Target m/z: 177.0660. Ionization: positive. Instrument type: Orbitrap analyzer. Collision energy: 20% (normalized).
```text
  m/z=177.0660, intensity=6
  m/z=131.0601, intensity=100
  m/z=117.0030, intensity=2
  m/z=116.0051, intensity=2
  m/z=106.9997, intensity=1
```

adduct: [M+H]+
formula: C9H8N2O2
groups: carboxylic acid, benzene ring, pyrazole
smiles: c1(CC(=O)O)[nH]nc2ccccc12
name: 2-(1H-indazol-3-yl)acetic acid
